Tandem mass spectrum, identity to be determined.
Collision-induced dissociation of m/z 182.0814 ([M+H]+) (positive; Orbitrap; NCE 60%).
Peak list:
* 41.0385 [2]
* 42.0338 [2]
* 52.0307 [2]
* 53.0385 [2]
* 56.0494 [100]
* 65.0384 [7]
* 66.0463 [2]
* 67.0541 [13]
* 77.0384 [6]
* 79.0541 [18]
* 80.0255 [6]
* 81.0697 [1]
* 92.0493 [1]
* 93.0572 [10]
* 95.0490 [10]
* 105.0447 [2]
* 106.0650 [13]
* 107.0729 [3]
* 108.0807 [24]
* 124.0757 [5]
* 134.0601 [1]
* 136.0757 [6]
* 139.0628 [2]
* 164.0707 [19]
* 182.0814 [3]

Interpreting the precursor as [M+H]+ gives M = 182.0814 - 1.0073, i.e. 181.0741 Da.
Candidates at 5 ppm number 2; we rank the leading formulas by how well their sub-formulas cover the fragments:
C9H11NO3 +1.3 ppm, 99%
C7H13F2NS +2.5 ppm, 48%
Under C9H11NO3, m/z 164.0707 reads as C9H10NO2+; under C7H13F2NS it has no valid formula.
Fragment-based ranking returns C9H11NO3; error = +1.3 ppm, RDBE = 5.
Explaining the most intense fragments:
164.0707 C9H10NO2+, loss of water (H2O)
136.0757 C8H10NO+, loss of formic acid (or H2O + CO) (CH2O2)
124.0757 C7H10NO+, loss of C2H2O2
108.0807 C7H10N+, loss of C2H2O3
106.0650 C7H8N+, loss of C2H4O3
93.0572 C6H7N+, loss of C3H5O3
Cleavage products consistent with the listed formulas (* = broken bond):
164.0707 *C(=O)c1c(C)cc(C)n(C)c1=O
136.0757 *c1c(C)cc(C)n(C)c1=O
Spectrum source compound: Cc1cc(C)n(C)c(=O)c1C(=O)O, C9H11NO3.
